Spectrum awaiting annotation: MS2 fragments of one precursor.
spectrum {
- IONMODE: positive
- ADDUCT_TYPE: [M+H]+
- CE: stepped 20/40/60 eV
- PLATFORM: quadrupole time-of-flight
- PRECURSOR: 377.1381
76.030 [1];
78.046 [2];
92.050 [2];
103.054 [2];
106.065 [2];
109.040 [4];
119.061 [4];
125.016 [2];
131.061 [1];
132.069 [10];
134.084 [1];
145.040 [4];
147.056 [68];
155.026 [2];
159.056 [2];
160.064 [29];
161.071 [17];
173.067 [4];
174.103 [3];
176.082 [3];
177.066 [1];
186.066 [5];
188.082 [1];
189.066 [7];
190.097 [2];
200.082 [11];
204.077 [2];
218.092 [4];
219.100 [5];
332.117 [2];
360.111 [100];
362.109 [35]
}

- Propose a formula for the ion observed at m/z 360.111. C18H19ClN3O3+
- Chemical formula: C18H21ClN4O3
- How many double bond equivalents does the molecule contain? 10
- Which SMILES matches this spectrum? Cc1cc(Cl)ccc1OCC(=O)NCC1CCn2ncc(C(N)=O)c2C1
